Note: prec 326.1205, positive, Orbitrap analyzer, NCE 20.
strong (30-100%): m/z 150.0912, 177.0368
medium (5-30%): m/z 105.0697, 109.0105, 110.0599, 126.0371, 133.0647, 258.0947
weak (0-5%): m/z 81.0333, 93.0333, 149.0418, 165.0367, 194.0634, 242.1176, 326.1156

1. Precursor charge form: [M+H]+
2. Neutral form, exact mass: 325.1136
3. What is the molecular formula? C19H19NO2S
4. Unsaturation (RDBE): 11
5. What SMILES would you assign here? O=C(CCc1ccccc1)NCC(c1ccco1)c1cccs1
